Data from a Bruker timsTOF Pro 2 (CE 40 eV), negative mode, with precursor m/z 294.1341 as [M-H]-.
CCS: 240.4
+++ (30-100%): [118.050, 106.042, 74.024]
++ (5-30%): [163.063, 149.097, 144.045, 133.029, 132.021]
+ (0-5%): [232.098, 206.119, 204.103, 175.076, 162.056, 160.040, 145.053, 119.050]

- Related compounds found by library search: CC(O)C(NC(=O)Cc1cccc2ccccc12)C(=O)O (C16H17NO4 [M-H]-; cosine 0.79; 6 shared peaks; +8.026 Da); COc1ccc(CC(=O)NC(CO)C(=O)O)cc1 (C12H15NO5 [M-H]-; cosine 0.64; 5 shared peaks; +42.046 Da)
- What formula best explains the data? C15H21NO5
- Which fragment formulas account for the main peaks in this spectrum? 175.076 C11H11O2-; 149.097 C10H13O-; 144.045 C9H6NO-; 133.029 C8H5O2-; 132.021 C8H4O2-; 118.050 C4H8NO3-; 106.042 C7H6O-; 74.024 C2H4NO2-
- What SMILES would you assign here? CC(C)Oc1cccc(CC(=O)NC(C(=O)O)C(C)O)c1
- Identify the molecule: (2S,3R)-3-hydroxy-2-{2-[3-(propan-2-yloxy)phenyl]acetamido}butanoic acid
